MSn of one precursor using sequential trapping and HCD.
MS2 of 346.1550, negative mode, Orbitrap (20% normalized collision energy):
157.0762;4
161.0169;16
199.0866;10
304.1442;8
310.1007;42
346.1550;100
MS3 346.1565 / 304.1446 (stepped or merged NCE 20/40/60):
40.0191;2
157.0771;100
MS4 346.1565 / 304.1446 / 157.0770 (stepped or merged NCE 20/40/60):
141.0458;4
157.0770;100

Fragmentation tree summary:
C21H20N3O2-, minus C2H2O gives C19H18N3O-, minus C9H9NO gives C10H9N2-
Question: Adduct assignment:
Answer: [M-H]-
Question: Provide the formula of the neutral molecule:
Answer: C21H21N3O2
Question: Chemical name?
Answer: 7-ACETAMIDO-2-METHYL-N-(1-PHENYLETHYL)QUINOLINE-5-CARBOXAMIDE
Question: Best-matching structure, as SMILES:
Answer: CC(=O)Nc1cc(C(=O)NC(C)c2ccccc2)c2ccc(C)nc2c1
